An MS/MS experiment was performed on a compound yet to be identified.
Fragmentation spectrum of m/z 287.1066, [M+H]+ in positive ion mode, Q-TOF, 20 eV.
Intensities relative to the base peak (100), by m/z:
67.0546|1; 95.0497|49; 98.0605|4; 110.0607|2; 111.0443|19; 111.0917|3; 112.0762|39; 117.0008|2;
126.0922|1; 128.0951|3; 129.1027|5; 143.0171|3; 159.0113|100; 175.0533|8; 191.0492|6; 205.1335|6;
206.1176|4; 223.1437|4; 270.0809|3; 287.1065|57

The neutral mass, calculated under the [M+H]+ assumption, is 287.1066 - 1.0073 = 286.0993 Da.
Note: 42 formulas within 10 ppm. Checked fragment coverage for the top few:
C10H12F2N6O2 +1.2 ppm, 94%
C12H16ClFN4O -1.2 ppm, 94%
C12H18N2O4S +2.1 ppm, 100%
Of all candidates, C12H18N2O4S explains the product ions best (+2.1 ppm, RDBE 5).
Which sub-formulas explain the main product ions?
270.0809 C12H16NO4S+, loss of ammonia (H3N)
191.0492 C6H11N2O3S+, loss of C6H8O
175.0533 C6H11N2O2S+, loss of C6H8O2
159.0113 C6H7O3S+, loss of C6H12N2O
129.1027 C6H13N2O+, loss of C6H6O3S
112.0762 C6H10NO+, loss of C6H9NO3S
98.0605 C5H8NO+, loss of C7H11NO3S
95.0497 C6H7O+, loss of C6H12N2O3S
Fragment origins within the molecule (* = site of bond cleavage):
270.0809 *C(=O)CCC(*)(C)CNS(=O)(=O)c1cc(C)oc1C
191.0492 *S(=O)(=O)NCC1(C)CCC(=O)N1
159.0113 *S(=O)(=O)c1cc(C)oc1C
129.1027 *NCC1(C)CCC(=O)N1
The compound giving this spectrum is 2,5-dimethyl-N-[(2-methyl-5-oxopyrrolidin-2-yl)methyl]furan-3-sulfonamide, C12H18N2O4S, SMILES Cc1cc(S(=O)(=O)NCC2(C)CCC(=O)N2)c(C)o1.
